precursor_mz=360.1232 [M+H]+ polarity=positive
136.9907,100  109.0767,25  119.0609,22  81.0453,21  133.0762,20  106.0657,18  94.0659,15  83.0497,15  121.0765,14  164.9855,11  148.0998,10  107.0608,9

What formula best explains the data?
C17H18ClN5O2
Key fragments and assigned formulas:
136.9907 C6H2ClN2+; 133.0762 C8H9N2+; 119.0609 C7H7N2+; 109.0767 C6H9N2+; 81.0453 C4H5N2+
Give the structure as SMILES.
CCn1cc(C2OCCC2CNC(=O)c2ncc(C#N)cc2Cl)cn1
Which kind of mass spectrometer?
Bruker timsTOF Pro 2
CE:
60 eV
